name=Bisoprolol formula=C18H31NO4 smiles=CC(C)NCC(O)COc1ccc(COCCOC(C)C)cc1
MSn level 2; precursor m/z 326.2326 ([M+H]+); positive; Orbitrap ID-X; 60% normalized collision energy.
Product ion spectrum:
strong (>30%): 56.0492 72.0804 74.0596
medium (5-30%): 45.0333 89.0380 107.0487 116.1062
